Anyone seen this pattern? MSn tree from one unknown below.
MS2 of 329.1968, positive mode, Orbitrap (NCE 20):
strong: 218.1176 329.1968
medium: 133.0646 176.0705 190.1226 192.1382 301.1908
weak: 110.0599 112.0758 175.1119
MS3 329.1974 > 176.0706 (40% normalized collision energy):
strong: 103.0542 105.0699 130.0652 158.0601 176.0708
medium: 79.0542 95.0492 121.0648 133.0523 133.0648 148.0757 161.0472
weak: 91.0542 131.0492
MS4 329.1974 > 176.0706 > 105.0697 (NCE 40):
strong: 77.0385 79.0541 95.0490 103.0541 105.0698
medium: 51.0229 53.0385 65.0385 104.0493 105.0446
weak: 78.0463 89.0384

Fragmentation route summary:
C18H25N4O2+ -(C8H15N3)-> C10H10NO2+ -(C2HNO2)-> C8H9+
Precursor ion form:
[M+H]+
Give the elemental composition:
C18H24N4O2
Proposed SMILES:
CCCOc1ccc2c(c1)CCN(C(=O)Cc1cn(CC)nn1)C2
